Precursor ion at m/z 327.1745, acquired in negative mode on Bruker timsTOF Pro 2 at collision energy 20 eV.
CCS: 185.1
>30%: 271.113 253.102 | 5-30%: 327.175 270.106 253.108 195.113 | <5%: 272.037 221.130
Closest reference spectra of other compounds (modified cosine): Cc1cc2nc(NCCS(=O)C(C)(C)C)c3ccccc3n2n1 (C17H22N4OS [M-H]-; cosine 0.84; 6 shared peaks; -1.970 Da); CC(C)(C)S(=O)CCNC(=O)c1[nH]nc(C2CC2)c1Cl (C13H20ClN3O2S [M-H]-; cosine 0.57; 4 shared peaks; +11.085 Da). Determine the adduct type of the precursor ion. [M-H]-. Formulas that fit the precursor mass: C15H30ClFO4 (+0.3 ppm), C16H28N2O3S (-0.9 ppm), C14H25FN6S (-8.4 ppm); 36 CHNOPSFCl formulas within 10 ppm. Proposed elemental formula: C16H28N2O3S. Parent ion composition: C16H27N2O3S-. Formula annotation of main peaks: 271.113 C12H19N2O3S-; 253.102 C12H17N2O2S-; 195.113 C10H15N2O2-. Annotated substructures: amide; piperidine. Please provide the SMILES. CC(C)(C)S(=O)CCNC(=O)C1CCCN(C(=O)C2CC2)C1.
